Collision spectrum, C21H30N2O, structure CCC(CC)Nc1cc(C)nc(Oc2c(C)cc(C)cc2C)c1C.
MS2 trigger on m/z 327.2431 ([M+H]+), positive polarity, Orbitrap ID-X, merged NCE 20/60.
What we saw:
peak | Mass | rel_int
:--- | :--- | :---
1 | 327.243 | 1000
2 | 257.165 | 510
3 | 119.085 | 278
4 | 121.076 | 231
5 | 139.086 | 140
6 | 94.065 | 95
7 | 91.054 | 56
8 | 137.071 | 52
